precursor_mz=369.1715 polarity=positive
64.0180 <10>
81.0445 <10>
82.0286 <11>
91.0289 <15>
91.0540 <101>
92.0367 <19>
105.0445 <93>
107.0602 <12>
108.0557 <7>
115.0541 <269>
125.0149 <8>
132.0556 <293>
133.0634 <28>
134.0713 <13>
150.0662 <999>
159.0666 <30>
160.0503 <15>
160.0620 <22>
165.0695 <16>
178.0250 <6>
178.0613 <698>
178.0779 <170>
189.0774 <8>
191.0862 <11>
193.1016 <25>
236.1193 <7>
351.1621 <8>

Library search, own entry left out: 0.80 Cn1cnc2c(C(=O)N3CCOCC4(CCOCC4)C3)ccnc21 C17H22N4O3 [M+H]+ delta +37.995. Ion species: [M+H]+. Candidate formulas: C10H19F3N10O2 (-0.6 ppm), C23H20N4O (+1.4 ppm), C20H21FN4O2 (-1.7 ppm), C18H20F4N4 (+4.9 ppm); 37 CHNOPSFCl formulas within 5 ppm. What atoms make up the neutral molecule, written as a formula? C23H20N4O. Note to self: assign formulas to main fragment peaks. 178.0779 C14H10+; 159.0666 C8H7N4+; 132.0556 C7H6N3+; 115.0541 C9H7+; 91.0540 C7H7+. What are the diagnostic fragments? 91.0540 = benzyl/tropylium. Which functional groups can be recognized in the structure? amide; benzene ring; pyridine; imidazole. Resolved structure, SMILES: Cc1nc2nccc(C(=O)N3CCc4ccccc4C3c3ccccc3)c2[nH]1. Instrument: Orbitrap ID-X. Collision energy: 60% (normalized).
